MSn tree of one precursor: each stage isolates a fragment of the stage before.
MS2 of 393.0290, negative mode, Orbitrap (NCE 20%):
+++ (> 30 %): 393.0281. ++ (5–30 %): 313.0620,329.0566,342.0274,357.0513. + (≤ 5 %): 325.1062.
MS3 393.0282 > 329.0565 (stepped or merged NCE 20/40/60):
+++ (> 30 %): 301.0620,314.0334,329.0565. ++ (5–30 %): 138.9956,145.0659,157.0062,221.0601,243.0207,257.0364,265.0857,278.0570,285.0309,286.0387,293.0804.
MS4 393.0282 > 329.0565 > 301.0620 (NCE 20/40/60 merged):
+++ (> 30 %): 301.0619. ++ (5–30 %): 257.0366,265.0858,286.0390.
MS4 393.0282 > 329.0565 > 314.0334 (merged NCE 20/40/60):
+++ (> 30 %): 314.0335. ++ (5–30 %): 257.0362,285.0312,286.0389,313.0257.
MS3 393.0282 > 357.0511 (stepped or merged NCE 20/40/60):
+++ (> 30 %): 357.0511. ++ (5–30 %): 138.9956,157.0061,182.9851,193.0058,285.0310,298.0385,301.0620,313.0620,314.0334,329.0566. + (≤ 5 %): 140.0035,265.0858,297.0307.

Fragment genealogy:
C19H15Cl2O5- -(CHClO)-> C18H14ClO4- -(CO)-> C17H14ClO3-
C19H15Cl2O5- -(CHClO)-> C18H14ClO4- -(CH3)-> C17H11ClO4-
C19H15Cl2O5- -(ClH)-> C19H14ClO5-
Adduct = [M-H]-
Formula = C19H16Cl2O5
Smiles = CC=C(C)c1c(Cl)c(O)c(C)c2c1Oc1cc(O)c(Cl)c(C)c1C(=O)O2
Name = Ustin II
